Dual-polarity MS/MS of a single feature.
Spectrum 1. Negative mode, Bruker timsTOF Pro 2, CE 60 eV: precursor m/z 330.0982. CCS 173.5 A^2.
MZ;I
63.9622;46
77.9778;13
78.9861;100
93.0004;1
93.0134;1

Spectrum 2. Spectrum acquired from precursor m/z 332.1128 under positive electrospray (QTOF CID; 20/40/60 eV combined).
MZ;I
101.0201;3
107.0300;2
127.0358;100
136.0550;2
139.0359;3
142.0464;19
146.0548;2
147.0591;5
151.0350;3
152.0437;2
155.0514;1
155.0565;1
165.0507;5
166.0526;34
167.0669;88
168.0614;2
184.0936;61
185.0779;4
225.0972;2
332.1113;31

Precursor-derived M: 331.1055 from 330.0982 as [M-H]-, 331.1055 from 332.1128 as [M+H]+.
{"formula": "C15H19F2NO3S", "fragments": "from the [M-H]- precursor, 78.9861 CH3O2S-; 77.9778 CH2O2S-; 63.9622 O2S-", "smiles": "c1(C(NC(=O)CS(=O)(=O)CCC)C2CC2)cc(F)ccc1F", "name": "N-[cyclopropyl(2,5-difluorophenyl)methyl]-2-(propane-1-sulfonyl)acetamide"}
